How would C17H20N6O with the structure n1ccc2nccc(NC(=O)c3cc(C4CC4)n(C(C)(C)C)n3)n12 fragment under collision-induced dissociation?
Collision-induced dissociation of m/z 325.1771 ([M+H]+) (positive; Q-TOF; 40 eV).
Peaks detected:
77.040 7
135.056 100 C7H7N2O+
135.069 13
